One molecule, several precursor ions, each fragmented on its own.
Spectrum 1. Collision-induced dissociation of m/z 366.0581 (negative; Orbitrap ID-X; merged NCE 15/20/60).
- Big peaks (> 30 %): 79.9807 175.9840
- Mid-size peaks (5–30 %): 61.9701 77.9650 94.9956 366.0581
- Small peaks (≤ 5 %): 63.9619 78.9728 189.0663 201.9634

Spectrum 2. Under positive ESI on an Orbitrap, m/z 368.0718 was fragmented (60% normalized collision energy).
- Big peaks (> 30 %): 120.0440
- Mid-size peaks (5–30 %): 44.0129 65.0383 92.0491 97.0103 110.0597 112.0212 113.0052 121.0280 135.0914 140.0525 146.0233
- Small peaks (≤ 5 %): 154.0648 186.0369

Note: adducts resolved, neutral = 367.0654 from 366.0581 as [M-H]-, 367.0645 from 368.0718 as [M+H]+.
formula	C15H17N3O4S2
fragments	from the [M+H]+ precursor, 135.0914 C8H11N2+; 120.0440 C7H6NO+; 97.0103 C5H5S+; 92.0491 C6H6N+; 44.0129 CH2NO+
smiles	C(=O)(NCC)c1ccc(NC(=O)Cc2ccc(S(N)(=O)=O)s2)cc1
